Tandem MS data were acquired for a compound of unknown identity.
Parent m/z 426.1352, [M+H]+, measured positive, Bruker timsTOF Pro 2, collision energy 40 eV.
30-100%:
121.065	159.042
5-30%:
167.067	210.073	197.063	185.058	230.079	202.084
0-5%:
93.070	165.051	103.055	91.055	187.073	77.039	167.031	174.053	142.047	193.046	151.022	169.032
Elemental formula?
C21H22F3NO3S
SMILES:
CCS(=O)(=O)c1ccc(C(C)NC(=O)C2(c3ccc(C(F)(F)F)cc3)CC2)cc1
